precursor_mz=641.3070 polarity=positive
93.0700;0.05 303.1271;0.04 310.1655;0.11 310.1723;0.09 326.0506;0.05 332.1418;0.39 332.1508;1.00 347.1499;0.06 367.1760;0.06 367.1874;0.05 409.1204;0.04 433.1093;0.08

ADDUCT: [2M+Na]+
NEUTRAL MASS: 309.1590
FORMULA: C17H19N5O
SMILES: C(=O)(CCc1ccc(C#N)cc1)NC1CCc2nnc(C)n2C1
INSTRUMENT: Bruker timsTOF Pro 2
COLLISION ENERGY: 40 eV
CCS: 248.2
